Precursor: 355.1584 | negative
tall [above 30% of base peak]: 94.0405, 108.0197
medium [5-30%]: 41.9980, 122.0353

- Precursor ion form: [M-H]-
- Candidate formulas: C18H28O5S (-0.2 ppm), C16H30F2O2S2 (+0.4 ppm), C13H27Cl2FN6 (-0.4 ppm), C16H22F2N4O3 (-0.9 ppm), C9H19F3N10O2 (+3.4 ppm); 32 CHNOPSFCl formulas within 5 ppm
- Top-ranked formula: C16H22F2N4O3
- Can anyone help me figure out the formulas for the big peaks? 108.0197 C4H2N3O-; 94.0405 C4H4N3-; 41.9980 CNO-
- Key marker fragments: 41.9980 = cyanate
- Structure, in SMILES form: O=C(Nc1ccn(CC(=O)N2CCOCC2)n1)C1CCC(F)(F)CC1
- Which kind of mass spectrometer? Orbitrap ID-X
- Collision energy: 60% (normalized)
